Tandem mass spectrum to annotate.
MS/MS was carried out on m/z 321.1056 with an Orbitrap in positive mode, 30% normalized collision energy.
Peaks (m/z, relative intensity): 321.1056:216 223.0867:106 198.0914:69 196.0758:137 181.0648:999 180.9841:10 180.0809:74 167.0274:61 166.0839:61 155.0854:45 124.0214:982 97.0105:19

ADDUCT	[M+H]+
FORMULA	C19H16N2OS
SMILES	c1(-c2ccccc2)ccc(C(=O)NN=Cc2ccc(C)s2)cc1
NAME	N'-[(5-methyl-2-thienyl)methylene]-4-biphenylcarbohydrazide
